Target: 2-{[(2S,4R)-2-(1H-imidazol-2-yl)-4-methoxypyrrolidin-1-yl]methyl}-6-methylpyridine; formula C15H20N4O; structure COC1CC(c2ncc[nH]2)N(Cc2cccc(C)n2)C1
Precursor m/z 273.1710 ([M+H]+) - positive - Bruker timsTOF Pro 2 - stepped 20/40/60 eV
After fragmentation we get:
77.0392 (17, C6H5+), 79.0548 (17), 80.0519 (4), 94.0656 (10, C6H8N+), 106.0656 (55, C7H8N+), 173.1077 (75, C11H13N2+), 205.1343 (100, C12H17N2O+), 273.1714 (10, C15H21N4O+)
